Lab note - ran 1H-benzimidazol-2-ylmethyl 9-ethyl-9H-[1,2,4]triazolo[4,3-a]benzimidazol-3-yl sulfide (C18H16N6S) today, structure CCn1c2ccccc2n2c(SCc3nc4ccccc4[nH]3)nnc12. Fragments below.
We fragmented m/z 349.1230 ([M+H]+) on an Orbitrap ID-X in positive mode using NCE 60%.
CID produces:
104.0494;8
118.0652;3
119.0604;4 <C7H7N2+>
131.0603;100 <C8H7N2+>
132.0681;3 <C8H8N2+>
133.0635;5
159.0666;3 <C8H7N4+>
160.0869;9
163.0325;4 <C8H7N2S+>
187.0979;10 <C10H11N4+>
219.0701;10 <C10H11N4S+>
